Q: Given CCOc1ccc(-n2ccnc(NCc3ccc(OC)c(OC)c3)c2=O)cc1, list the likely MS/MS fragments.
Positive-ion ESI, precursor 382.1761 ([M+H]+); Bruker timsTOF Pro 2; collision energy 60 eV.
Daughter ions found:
strong (>30%): 107.0492 151.0758
medium (5-30%): 79.0540 80.0615 90.0464 91.0538 105.0336 106.0415 108.0565 135.0443
Ion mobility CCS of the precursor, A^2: 200.9
